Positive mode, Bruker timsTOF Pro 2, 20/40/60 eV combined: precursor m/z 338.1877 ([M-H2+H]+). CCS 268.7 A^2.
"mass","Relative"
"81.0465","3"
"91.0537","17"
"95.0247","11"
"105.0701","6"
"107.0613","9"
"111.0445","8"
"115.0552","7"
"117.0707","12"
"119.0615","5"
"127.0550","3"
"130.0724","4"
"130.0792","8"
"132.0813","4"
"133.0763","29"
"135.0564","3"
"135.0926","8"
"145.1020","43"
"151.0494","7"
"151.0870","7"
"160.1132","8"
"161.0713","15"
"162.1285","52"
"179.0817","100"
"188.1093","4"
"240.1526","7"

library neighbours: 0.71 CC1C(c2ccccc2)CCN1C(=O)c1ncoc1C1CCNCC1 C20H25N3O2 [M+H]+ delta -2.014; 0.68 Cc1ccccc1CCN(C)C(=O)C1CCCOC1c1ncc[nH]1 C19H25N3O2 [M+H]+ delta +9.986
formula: C20H25N3O2
diagnostic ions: 91.0537 = benzyl/tropylium
smiles: CC1(C)CN(C(=O)C2CCCOC2c2ncc[nH]2)Cc2ccccc21
name: 2-[(2R,3R)-2-(1H-imidazol-2-yl)oxane-3-carbonyl]-4,4-dimethyl-1,2,3,4-tetrahydroisoquinoline
